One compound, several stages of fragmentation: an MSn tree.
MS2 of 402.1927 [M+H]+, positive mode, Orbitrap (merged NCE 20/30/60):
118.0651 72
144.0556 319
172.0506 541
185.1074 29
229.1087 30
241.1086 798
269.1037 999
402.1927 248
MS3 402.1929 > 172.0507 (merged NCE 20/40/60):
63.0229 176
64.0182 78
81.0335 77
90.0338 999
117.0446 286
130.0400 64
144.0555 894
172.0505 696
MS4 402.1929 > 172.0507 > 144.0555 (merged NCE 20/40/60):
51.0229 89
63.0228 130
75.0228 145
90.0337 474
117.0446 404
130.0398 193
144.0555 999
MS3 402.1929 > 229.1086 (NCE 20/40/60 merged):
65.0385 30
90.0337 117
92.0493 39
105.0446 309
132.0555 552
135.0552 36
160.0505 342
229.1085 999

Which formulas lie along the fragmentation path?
C23H24N5O2+ -(C11H11NO)-> C12H13N4O+
1. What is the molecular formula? C23H23N5O2
2. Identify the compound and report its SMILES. CCCc1nnc2c(=O)n(CC(=O)N3CCCc4ccccc43)c3ccccc3n12
